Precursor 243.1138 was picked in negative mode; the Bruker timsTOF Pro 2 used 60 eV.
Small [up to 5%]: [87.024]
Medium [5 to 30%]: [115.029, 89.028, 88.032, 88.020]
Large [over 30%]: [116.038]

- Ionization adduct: [M-H]-
- Formula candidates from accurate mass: C14H16N2O2 (-0.4 ppm), C11H20ClF3 (+2.1 ppm), C9H17ClN6 (+3.1 ppm), C13H21ClO2 (-7.9 ppm); 13 CHNOPSFCl formulas within 10 ppm
- Formula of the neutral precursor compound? C14H16N2O2
- Which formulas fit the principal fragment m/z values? 116.038 C7H4N2-; 115.029 C7H3N2-
- Substructure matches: ester; benzene ring; pyrazole
- What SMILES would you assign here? O=C(OCC1CCCC1)c1cccc2[nH]ncc12
